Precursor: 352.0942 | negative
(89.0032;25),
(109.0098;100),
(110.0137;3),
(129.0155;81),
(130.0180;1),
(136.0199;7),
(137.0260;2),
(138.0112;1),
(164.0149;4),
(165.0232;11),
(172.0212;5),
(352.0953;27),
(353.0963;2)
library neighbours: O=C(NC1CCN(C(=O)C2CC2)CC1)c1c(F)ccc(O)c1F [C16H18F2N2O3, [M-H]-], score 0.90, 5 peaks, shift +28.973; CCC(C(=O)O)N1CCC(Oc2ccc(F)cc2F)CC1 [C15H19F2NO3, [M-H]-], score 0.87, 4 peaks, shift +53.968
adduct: [M-H]-
candidate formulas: C10H16F5N3O5 (+1.3 ppm), C16H17F2N3O2S (+1.5 ppm), C8H21F2N5O4S2 (+3.3 ppm), C9H18F3N3O8 (-8.8 ppm), C12H13F2N9S (+9.1 ppm); 96 CHNOPSFCl formulas within 10 ppm
formula: C16H17F2N3O2S
fragments: 172.0212 C7H4F2NO2-, 165.0232 C8H4FNO2-, 164.0149 C8H3FNO2-, 136.0199 C7H3FNO-, 129.0155 C6H3F2O-, 109.0098 C6H2FO-, 89.0032 C6HO-
groups: amide, phenol, benzene ring, pyrrolidine, thiazole, aryl fluoride
smiles: Oc1ccc(F)c(C(=O)NCCc2csc(N3CCCC3)n2)c1F
instrument: Bruker timsTOF Pro 2
collision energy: 40 eV
ccs: 174.7
